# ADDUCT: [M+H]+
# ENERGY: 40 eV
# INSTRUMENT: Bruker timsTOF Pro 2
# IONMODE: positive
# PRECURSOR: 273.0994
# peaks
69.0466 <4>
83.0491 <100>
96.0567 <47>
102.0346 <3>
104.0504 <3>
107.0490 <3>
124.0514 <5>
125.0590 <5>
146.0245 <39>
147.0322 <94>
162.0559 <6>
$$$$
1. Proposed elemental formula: C13H12N4O3
2. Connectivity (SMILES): COc1cc(C#N)ccc1OCC(=O)Nc1cc[nH]n1
